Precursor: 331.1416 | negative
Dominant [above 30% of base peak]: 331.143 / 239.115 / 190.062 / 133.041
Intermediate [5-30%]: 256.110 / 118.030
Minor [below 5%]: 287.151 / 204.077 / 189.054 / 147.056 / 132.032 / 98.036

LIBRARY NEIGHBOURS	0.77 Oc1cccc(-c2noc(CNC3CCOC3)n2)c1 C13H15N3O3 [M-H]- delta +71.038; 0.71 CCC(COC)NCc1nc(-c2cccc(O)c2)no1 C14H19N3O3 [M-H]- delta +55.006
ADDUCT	[M-H]-
NEUTRAL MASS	332.1485
FORMULA	C16H20N4O4
PRECURSOR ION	C16H19N4O4-
FRAGMENTS	287.151 C15H19N4O2-; 256.110 C14H14N3O2-; 239.115 C10H15N4O3-; 204.077 C10H10N3O2-; 190.062 C9H8N3O2-; 147.056 C8H7N2O-; 133.041 C7H5N2O-
GROUPS	phenol, methoxy, secondary amine, carbamate, benzene ring, piperidine
SMILES	COC(=O)N1CCC(NCc2nc(-c3cccc(O)c3)no2)CC1
INSTRUMENT	Bruker timsTOF Pro 2
COLLISION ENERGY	stepped 20/40/60 eV
CCS	193.1
